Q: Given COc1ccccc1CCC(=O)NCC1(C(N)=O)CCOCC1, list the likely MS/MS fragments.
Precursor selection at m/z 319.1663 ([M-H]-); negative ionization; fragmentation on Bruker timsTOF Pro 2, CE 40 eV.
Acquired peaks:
128.0716  999, 110.0611  884, 126.0557  361, 108.0451  209, 98.0609  142, 80.0497  50, 157.0991  43, 146.0613  36, 144.0456  30
